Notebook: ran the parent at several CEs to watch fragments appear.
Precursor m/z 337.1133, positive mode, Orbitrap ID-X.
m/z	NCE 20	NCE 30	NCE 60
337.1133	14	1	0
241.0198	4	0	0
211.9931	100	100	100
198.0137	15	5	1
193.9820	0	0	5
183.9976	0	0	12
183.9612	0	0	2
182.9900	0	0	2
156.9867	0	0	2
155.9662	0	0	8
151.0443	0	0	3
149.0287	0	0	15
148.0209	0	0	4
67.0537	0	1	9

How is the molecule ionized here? [M+H]+. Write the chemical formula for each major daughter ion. 211.9931 C9H7ClNOS+, 183.9976 C8H7ClNS+, 149.0287 C8H7NS+. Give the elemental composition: C17H21ClN2OS. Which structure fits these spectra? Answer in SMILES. CCn1c(C(=O)NCCC2=CCCCC2)cc2sc(Cl)cc21. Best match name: 2-CHLORO-N-[2-(CYCLOHEX-1-EN-1-YL)ETHYL]-4-ETHYL-4H-THIENO[3,2-B]PYRROLE-5-CARBOXAMIDE.
